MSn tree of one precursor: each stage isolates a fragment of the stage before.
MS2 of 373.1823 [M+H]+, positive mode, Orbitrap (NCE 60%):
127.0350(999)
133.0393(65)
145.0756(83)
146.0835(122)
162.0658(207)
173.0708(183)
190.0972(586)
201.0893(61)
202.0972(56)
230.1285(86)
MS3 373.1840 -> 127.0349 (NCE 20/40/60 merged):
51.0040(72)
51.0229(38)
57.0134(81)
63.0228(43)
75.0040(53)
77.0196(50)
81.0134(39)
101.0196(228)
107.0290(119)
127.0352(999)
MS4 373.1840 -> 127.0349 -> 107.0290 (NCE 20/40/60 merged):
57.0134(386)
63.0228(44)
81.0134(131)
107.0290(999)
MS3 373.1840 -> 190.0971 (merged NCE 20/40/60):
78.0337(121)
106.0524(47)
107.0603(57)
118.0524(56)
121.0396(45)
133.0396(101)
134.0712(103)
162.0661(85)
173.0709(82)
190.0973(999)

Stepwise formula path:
C20H23F2N4O+ -(C13H18N4O)-> C7H5F2+ -(FH)-> C7H4F+
C20H23F2N4O+ -(C10H11F2N)-> C10H12N3O+
Predicted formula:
C20H22F2N4O
Name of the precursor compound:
N-CYCLOPROPYL-6-(3-{[(3,4-DIFLUOROPHENYL)METHYL]AMINO}PYRROLIDIN-1-YL)PYRIDINE-3-CARBOXAMIDE
Connectivity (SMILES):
O=C(NC1CC1)c1ccc(N2CCC(NCc3ccc(F)c(F)c3)C2)nc1
